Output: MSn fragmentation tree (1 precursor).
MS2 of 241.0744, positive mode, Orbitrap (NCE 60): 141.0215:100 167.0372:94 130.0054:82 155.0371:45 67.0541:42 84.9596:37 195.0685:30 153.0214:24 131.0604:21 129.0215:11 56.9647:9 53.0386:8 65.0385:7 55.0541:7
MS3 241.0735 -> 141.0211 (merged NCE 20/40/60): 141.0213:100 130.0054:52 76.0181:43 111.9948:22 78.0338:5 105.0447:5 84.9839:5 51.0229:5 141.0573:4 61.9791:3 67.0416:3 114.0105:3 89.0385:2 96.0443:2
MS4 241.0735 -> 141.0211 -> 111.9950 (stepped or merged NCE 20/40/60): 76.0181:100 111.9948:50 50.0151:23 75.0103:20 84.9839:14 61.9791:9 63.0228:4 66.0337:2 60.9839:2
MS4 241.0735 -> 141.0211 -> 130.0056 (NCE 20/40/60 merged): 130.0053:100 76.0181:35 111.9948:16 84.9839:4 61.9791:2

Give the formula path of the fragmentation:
C11H14ClN2O2+ -(C5H8O2)-> C6H6ClN2+ -(CH3N)-> C5H3ClN+
Adduct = [M+H]+
Formula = C11H13ClN2O2
Smiles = O=C(O)C1CCCN(c2ncccc2Cl)C1
